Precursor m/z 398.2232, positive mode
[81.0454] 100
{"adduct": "[M+H]+", "neutral_mass": "397.2148", "formula": "C18H31N5O3S", "precursor_ion": "C18H32N5O3S+", "fragments": "81.0454 C4H5N2+", "smiles": "CC(C)(C)n1cc(CN2CCN(CC(=O)NC3CCS(=O)(=O)C3)CC2)cn1", "instrument": "Bruker timsTOF Pro 2", "collision_energy": "60 eV", "ccs": "195.8"}
